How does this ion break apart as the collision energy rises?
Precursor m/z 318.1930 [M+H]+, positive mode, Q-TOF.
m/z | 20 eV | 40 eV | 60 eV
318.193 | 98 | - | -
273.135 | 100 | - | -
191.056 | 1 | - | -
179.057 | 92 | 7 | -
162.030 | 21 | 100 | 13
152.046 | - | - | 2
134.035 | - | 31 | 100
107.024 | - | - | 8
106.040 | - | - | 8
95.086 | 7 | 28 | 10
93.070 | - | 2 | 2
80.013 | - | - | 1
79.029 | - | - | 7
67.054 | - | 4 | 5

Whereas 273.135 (C14H17N4O2+) is the most intense fragment under gentle conditions, 134.035 (C6H4N3O+) prevails under harsh ones.
1. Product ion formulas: 273.135 C14H17N4O2+; 179.057 C7H7N4O2+; 162.030 C7H4N3O2+; 134.035 C6H4N3O+; 95.086 C7H11+
2. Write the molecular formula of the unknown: C16H23N5O2
3. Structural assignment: CN(C)C1(CNC(=O)c2ccc3[nH]c(=O)[nH]c3n2)CCCCC1
